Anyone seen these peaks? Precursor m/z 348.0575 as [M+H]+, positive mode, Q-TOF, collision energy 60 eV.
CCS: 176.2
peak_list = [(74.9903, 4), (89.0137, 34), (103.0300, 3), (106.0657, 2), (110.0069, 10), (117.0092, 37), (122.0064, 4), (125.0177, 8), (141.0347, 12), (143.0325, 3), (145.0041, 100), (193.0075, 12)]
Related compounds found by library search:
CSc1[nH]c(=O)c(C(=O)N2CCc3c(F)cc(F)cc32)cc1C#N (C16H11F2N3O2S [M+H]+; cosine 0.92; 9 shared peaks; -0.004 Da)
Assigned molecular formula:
C16H14ClN3O2S
Give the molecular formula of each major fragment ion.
145.0041 C7HN2O2+; 117.0092 C6HN2O+; 89.0137 C5HN2+
What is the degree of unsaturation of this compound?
11
Translate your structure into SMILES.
CSc1[nH]c(=O)c(C(=O)N(C)c2ccc(C)c(Cl)c2)cc1C#N
